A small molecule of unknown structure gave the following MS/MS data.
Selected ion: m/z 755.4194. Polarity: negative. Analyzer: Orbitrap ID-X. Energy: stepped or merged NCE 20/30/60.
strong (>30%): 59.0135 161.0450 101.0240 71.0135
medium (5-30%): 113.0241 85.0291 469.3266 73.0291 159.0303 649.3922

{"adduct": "[M+HCOO]-", "formula": "C38H62O12", "class": "Lipids and lipid-like molecules > Steroids and steroid derivatives > Steroidal glycosides", "smiles": "CC(=O)OC1CC2(C)C3CC=C4C(CC(OC5OC(CO)C(O)C(O)C5O)C(O)C4(C)C)C3(C)CCC2(C)C1C(C)(O)C(=O)CCC(C)(C)O"}
